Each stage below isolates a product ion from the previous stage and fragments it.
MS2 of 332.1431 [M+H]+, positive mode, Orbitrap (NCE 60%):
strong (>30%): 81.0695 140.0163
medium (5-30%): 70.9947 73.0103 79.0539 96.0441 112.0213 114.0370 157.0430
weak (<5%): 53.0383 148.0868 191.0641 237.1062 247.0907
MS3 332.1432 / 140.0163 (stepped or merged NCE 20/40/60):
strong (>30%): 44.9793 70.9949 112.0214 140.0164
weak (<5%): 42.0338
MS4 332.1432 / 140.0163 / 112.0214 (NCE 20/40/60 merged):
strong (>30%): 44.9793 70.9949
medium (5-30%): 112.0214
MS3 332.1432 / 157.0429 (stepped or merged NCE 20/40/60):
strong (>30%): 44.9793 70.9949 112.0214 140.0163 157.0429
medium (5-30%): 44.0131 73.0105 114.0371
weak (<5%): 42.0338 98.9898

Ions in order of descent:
C17H22N3O2S+, minus C11H16N2O gives C6H6NOS+, minus CO gives C5H6NS+
C17H22N3O2S+, minus C11H13NO gives C6H9N2OS+
Give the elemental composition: C17H21N3O2S. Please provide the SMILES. Cc1nc(C)c(C(=O)NC2CCC(Oc3ccccn3)CC2)s1.
